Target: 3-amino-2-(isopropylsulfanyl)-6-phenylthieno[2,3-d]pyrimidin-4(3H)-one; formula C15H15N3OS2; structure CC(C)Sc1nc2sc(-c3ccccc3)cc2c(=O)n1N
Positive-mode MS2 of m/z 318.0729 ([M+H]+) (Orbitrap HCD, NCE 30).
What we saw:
109.044	59;
125.015	45;
200.016	183;
231.004	51 (C11H7N2S2+);
242.064	44;
243.989	129 (C12H6NOS2+);
258.999	331 (C12H7N2OS2+);
260.007	74 (C12H8N2OS2+);
276.026	999 (C12H10N3OS2+)
